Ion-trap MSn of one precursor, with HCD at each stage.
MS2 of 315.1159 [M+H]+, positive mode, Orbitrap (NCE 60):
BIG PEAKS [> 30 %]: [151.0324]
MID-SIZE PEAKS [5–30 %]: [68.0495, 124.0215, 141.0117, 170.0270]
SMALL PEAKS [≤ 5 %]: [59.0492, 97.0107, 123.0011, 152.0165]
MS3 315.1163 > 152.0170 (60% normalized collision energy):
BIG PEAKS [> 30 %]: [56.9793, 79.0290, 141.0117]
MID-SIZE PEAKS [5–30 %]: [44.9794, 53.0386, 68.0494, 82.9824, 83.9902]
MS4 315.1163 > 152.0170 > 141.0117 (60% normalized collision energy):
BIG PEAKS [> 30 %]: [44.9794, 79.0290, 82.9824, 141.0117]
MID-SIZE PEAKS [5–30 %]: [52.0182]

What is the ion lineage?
C17H19N2O2S+ -(C10H13NO)-> C7H6NOS+
FORMULA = C17H18N2O2S
SMILES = CC1COc2ccccc2CN1C(=O)c1csc(C2CC2)n1
